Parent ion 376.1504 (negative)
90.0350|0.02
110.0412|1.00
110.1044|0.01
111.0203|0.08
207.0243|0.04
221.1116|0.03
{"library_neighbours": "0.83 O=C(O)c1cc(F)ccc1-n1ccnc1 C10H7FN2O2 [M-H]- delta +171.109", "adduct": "[M-H]-", "candidate_formulas": "C19H24FN3O2S (+0.9 ppm), C21H25ClFNO2 (+5.0 ppm), C11H29ClFN7S2 (-5.7 ppm), C9H28ClN9OS2 (+8.0 ppm), C15H25F5NO2P (+8.9 ppm); 94 CHNOPSFCl formulas within 10 ppm", "formula": "C19H24FN3O2S", "smiles": "N(C(=O)CN(CC(=O)NCc1cccs1)C(C)(C)C)c1ccc(F)cc1", "name": "2-[tert-butyl({[(4-fluorophenyl)carbamoyl]methyl})amino]-N-[(thiophen-2-yl)methyl]acetamide", "instrument": "Bruker timsTOF Pro 2", "collision_energy": "40 eV", "ccs": "190.3"}
